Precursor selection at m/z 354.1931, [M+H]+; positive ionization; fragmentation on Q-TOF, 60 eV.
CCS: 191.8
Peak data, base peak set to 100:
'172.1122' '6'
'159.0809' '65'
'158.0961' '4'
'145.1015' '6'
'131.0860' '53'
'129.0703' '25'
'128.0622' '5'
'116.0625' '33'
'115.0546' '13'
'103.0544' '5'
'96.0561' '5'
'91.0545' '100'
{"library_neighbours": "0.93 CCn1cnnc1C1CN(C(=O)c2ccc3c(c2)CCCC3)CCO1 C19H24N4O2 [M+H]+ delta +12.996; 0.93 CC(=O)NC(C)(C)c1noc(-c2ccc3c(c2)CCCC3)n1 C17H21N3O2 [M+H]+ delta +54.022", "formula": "C19H23N5O2", "fragments": "159.0809 C11H11O+, 131.0860 C10H11+, 129.0703 C10H9+, 116.0625 C9H8+, 91.0545 C7H7+", "diagnostic_ions": "91.0545 = benzyl/tropylium", "smiles": "CNC(=O)C1Cn2c(C)nnc2CN1C(=O)c1ccc2c(c1)CCCC2"}
